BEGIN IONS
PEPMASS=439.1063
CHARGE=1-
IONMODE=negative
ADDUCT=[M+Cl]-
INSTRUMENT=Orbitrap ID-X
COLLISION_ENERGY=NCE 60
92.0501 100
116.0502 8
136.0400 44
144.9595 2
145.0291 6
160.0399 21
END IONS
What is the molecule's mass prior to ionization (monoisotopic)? 404.1372
Formula: C23H20N2O5
Which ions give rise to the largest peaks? 160.0399 C9H6NO2-; 136.0400 C7H6NO2-; 92.0501 C6H6N-
Structural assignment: C(=O)(NC(Cc1ccc(O)cc1)C(=O)Nc1ccc(C(=O)O)cc1)c1ccccc1
Proposed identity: bentiromide
